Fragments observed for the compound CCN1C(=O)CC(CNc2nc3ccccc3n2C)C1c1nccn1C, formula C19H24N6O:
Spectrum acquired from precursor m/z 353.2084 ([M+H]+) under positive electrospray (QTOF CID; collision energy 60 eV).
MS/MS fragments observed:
strong (>30%): 160.0871 148.0869 124.0758 121.0766 96.0448
medium (5-30%): 133.0763 132.0685 119.0607
